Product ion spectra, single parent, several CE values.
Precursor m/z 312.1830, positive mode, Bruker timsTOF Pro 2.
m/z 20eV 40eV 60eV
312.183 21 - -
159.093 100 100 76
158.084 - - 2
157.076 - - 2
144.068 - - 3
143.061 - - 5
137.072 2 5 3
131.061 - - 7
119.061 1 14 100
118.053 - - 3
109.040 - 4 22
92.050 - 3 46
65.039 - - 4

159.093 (C10H11N2+) rules the low-energy spectrum, and 119.061 (C7H7N2+) rules the high-energy one.
1. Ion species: [M+H]+
2. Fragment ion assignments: 159.093 C10H11N2+; 119.061 C7H7N2+; 109.040 C5H5N2O+; 92.050 C6H6N+
3. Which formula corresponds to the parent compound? C17H21N5O
4. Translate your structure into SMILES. CCn1nc(C)cc1C(=O)NC(C)(C)c1nc2ccccc2[nH]1
5. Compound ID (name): N-[2-(1H-1,3-benzodiazol-2-yl)propan-2-yl]-1-ethyl-3-methyl-1H-pyrazole-5-carboxamide
